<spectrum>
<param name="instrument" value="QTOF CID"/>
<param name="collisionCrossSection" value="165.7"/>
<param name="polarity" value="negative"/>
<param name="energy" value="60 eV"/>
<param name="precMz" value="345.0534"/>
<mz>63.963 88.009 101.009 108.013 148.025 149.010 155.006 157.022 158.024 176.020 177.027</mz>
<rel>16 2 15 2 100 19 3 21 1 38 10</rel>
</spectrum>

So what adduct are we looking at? [M-H]-. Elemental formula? C14H13F3N2O3S. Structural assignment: Cc1cccc(CS(=O)(=O)Nc2cc(C(F)(F)F)c[nH]c2=O)c1.
